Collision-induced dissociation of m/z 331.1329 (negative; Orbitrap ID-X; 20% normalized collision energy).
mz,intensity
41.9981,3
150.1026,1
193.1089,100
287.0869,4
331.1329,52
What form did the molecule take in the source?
[M-H]-
Formulas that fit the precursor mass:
C12H26FO7P (+0.5 ppm), C17H21ClN4O (-0.6 ppm), C9H25ClN6O3S (+1.3 ppm), C12H18F2N6O3 (-2.0 ppm); 29 CHNOPSFCl formulas within 5 ppm
Molecular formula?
C17H21ClN4O
Determine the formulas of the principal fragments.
193.1089 C9H13N4O-; 41.9981 CNO-
Output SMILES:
CN1CCCC1c1cc(C(=O)NCCc2ccc(Cl)cc2)n[nH]1
